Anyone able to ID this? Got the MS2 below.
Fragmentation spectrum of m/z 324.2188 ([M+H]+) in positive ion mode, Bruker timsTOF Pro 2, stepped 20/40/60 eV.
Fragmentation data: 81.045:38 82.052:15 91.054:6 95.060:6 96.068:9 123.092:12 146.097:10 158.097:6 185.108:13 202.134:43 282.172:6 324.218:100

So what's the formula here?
C19H25N5
Substructures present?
aniline nitrogen; benzene ring; imidazole; pyrazole
Any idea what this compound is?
5-ethyl-1-(2-methylphenyl)-N-{[1-(propan-2-yl)-1H-imidazol-5-yl]methyl}-1H-pyrazol-4-amine
Resolved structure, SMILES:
CCc1c(NCc2cncn2C(C)C)cnn1-c1ccccc1C
